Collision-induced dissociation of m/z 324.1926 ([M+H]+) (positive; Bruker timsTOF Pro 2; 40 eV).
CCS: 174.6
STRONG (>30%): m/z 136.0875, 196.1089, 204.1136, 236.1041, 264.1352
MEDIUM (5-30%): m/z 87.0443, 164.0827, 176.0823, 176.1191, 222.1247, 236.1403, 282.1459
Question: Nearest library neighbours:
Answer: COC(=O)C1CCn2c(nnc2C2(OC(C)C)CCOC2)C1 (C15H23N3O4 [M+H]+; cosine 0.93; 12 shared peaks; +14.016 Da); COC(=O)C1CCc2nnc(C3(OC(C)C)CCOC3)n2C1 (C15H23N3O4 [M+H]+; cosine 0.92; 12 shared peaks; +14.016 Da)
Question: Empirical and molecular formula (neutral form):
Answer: C16H25N3O4
Question: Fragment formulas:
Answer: 264.1352 C13H18N3O3+, 196.1089 C9H14N3O2+, 136.0875 C7H10N3+
Question: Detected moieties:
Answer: ester; methoxy
Question: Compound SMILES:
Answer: COC(=O)C1CCc2nnc(C3(OC(C)C)CCOC3)n2CC1
